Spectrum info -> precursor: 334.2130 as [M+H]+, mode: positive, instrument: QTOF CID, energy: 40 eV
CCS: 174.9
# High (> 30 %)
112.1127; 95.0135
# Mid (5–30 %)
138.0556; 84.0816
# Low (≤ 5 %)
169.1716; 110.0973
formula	C18H27N3O3
precursor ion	C18H28N3O3+
fragments	138.0556 C7H8NO2+, 112.1127 C7H14N+, 95.0135 C5H3O2+, 84.0816 C5H10N+
rdbe	7
groups	amide, tertiary amine, piperidine, furan
smiles	CCN1CCC(N(C(=O)C(C)NC(=O)c2ccoc2)C2CC2)CC1
